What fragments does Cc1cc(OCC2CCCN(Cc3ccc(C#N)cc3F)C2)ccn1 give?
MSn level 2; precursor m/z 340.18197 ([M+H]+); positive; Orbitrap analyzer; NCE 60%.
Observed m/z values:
MAJOR: 134.03983	177.08209 | MODERATE: 231.12917 | MINOR: 55.05410	96.08055
